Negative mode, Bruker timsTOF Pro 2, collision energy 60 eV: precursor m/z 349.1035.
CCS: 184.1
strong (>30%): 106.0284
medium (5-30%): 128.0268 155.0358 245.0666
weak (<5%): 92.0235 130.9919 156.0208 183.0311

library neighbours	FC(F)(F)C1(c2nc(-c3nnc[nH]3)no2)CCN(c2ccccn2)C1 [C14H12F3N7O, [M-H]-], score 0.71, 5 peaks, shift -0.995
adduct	[M-H]-
candidate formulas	C9H21ClF2N6O2S (+1.3 ppm), C15H13F3N6O (+1.4 ppm), C18H12F2N6 (+4.6 ppm), C15H16F2N6S (-5.0 ppm); 104 CHNOPSFCl formulas within 10 ppm
formula	C15H13F3N6O
precursor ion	C15H12F3N6O-
fragments	245.0666 C9H8F3N4O-, 183.0311 C9H3N4O-, 156.0208 C8H2N3O-, 155.0358 C8H3N4-
rdbe	11
smiles	FC(F)(F)C1(c2nc(-c3ncc[nH]3)no2)CCN(c2ccccn2)C1
